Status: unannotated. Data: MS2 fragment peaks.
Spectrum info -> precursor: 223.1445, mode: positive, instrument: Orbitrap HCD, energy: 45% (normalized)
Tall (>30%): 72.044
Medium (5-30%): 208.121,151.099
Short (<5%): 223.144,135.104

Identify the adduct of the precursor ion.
[M]+
Provide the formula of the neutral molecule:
C12H19N2O2+
Functional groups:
quaternary ammonium; carbamate; benzene ring
Assigned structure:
CN(C)C(=O)Oc1cccc([N+](C)(C)C)c1
Which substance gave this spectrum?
Neostigmine
